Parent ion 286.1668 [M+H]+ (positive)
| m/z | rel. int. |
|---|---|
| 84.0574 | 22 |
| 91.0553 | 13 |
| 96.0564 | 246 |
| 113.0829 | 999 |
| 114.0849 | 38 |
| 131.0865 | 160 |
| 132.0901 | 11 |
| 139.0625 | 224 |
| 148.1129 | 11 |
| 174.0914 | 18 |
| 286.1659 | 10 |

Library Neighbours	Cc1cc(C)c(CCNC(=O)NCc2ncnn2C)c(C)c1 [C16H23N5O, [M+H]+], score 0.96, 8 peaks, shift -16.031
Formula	C15H19N5O
Smiles	Cc1n[nH]c(CNC(=O)NCC2CC2c2ccccc2)n1
Name	1-[(3-methyl-1H-1,2,4-triazol-5-yl)methyl]-3-{[(1S,2S)-2-phenylcyclopropyl]methyl}urea
Instrument	Bruker timsTOF Pro 2
Collision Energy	20 eV
Ccs	167.6
